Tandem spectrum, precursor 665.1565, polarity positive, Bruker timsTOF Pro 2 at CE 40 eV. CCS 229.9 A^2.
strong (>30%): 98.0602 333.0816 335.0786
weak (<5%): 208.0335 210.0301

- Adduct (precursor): [2M+H]+
- Identify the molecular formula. C14H15ClF2N2O3
- Composition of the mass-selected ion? C28H31Cl2F4N4O6+
- Structure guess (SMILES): O=C1CCCC(C(=O)Nc2ccc(Cl)cc2OCC(F)F)N1
